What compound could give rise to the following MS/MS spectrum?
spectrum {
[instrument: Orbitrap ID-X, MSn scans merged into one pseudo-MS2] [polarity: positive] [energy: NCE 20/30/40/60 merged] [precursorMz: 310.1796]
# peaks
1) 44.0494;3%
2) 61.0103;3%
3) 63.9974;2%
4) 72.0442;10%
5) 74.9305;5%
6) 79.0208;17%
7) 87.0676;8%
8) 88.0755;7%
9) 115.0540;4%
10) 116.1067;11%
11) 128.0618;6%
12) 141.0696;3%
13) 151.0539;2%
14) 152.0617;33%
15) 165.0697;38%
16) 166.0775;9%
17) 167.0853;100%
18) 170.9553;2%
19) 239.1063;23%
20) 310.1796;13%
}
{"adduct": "[M+H-H2O]+", "formula": "C20H25NO3", "name": "Benactyzine", "smiles": "CCN(CC)CCOC(=O)C(O)(c1ccccc1)c1ccccc1"}
